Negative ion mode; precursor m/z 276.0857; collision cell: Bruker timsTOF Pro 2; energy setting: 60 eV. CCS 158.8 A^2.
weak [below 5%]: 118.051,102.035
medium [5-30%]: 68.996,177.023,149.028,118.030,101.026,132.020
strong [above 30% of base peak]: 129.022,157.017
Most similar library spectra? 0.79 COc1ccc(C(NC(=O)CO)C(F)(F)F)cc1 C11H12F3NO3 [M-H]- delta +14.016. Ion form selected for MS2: [M-H]-. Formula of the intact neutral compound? C12H14F3NO3. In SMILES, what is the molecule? C(NC(=O)C(C)O)(c1ccc(OC)cc1)C(F)(F)F.
